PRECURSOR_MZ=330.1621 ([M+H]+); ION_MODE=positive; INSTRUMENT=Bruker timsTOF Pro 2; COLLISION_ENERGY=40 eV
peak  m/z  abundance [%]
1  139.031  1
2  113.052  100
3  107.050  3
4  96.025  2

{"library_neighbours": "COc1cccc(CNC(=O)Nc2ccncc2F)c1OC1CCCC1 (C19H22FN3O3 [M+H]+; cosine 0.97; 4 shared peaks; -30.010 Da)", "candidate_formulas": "C11H20FN9S (+0.6 ppm), C18H20FN3O2 (+2.6 ppm), C8H21F2N9OS (-2.9 ppm), C10H19N9O4 (-3.6 ppm); 42 CHNOPSFCl formulas within 10 ppm", "formula": "C18H20FN3O2", "name": "1-{[2-(cyclopentyloxy)phenyl]methyl}-3-(3-fluoropyridin-4-yl)urea", "smiles": "O=C(NCc1ccccc1OC1CCCC1)Nc1ccncc1F"}
